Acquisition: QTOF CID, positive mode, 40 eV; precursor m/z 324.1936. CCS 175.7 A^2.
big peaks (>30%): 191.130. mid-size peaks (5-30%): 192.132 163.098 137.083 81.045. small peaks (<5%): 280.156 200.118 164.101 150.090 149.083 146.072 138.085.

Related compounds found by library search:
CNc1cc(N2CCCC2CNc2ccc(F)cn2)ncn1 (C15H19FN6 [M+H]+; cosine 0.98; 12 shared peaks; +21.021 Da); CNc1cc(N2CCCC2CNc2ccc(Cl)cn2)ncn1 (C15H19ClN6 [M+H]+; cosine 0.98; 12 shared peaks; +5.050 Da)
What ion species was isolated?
[M+H]+
Possible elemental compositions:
C17H21N7 (+1.5 ppm), C16H25N3O4 (+5.6 ppm), C10H26N7O3P (+8.8 ppm), C14H25N7S (-8.9 ppm); 25 CHNOPSFCl formulas within 10 ppm
Q: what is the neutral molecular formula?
C17H21N7
What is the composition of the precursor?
C17H22N7+
Assign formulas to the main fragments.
191.130 C10H15N4+, 163.098 C8H11N4+, 137.083 C6H9N4+
Determine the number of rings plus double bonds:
11
functional_groups:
nitrile, pyridine, pyrrolidine, pyrimidine
Propose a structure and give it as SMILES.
N(C)c1cc(N2CCCC2CNc2cccc(CC#N)n2)ncn1
